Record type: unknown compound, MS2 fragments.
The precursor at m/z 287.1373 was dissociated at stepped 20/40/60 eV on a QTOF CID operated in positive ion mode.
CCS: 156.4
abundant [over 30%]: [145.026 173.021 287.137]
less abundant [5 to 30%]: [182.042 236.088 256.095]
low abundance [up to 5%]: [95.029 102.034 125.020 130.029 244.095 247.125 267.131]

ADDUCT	[M+H]+
FORMULA	C14H17F3N2O
SMILES	CNC1CCN(C(=O)c2ccccc2C(F)(F)F)CC1
NAME	N-methyl-1-[2-(trifluoromethyl)benzoyl]piperidin-4-amine
